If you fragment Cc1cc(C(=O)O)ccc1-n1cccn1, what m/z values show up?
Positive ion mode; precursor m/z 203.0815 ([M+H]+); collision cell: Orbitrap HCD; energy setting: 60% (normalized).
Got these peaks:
strong (>30%): 91.0539 [C7H7+] 95.0489 [C6H7O+] 107.0489 [C7H7O+] 117.0571 130.0650
medium (5-30%): 65.0383 77.0383 [C6H5+] 79.0539 [C6H7+] 89.0383 [C7H5+] 103.0540 [C8H7+] 105.0696 115.0540
